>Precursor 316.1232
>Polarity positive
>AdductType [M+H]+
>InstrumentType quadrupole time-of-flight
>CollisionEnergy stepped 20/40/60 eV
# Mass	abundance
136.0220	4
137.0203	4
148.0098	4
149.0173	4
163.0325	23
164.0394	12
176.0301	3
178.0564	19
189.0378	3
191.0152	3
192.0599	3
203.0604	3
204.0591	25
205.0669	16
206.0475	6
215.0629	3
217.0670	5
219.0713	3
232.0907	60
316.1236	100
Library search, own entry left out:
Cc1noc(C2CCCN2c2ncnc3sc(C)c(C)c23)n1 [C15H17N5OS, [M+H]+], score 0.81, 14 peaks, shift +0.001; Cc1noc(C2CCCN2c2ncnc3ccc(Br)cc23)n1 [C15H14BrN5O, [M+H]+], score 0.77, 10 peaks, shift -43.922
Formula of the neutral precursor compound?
C15H17N5OS
Going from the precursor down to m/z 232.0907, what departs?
C3H4N2O
Output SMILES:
n1cnc2sc(CC)cc2c1N1CCCC1c1nc(C)no1
